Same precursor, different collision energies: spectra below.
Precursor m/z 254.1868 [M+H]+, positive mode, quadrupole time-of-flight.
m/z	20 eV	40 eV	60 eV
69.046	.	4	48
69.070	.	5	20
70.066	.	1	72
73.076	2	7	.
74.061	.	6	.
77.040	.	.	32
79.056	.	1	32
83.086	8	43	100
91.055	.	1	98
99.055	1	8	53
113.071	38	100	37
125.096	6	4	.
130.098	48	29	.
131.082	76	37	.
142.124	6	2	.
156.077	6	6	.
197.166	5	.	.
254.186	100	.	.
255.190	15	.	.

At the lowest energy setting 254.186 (C13H24N3O2+) is the base peak; at the highest, 83.086 (C6H11+) is.
- Annotated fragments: 130.098 C5H12N3O+; 113.071 C5H9N2O+; 99.055 C4H7N2O+; 91.055 C7H7+; 83.086 C6H11+; 70.066 C4H8N+; 69.070 C5H9+; 69.046 C3H5N2+
- Molecular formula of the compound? C13H23N3O2
- Putative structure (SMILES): CNC(=O)NC1CN(C(=O)CC(C)(C)C2CC2)C1
